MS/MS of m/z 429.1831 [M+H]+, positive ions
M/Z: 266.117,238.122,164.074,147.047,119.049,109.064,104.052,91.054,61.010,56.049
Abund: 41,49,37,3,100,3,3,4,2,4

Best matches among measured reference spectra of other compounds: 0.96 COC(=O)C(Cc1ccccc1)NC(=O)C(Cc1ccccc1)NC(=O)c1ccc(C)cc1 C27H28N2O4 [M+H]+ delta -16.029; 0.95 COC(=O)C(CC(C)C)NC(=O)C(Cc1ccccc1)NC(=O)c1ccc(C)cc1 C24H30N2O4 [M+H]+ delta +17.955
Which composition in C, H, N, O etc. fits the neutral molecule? C23H28N2O4S
Canonical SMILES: COC(=O)C(CCSC)NC(=O)C(Cc1ccccc1)NC(=O)c1ccc(C)cc1
Instrument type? Orbitrap ID-X
Collision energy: merged NCE 15/20/60
